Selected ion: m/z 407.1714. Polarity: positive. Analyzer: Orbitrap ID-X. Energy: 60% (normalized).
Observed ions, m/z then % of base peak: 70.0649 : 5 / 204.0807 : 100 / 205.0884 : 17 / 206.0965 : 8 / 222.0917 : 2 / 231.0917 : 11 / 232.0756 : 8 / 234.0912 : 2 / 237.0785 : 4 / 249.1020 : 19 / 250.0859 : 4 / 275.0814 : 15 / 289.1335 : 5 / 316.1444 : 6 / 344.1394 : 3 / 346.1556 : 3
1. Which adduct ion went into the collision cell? [M+H]+
2. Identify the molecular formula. C22H22N4O4
3. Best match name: EiM08-12208
4. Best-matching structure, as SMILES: c1cccc2nc(-c3ccccc3)cc(C(=O)NC(CCCNC(N)=O)C(=O)O)c12
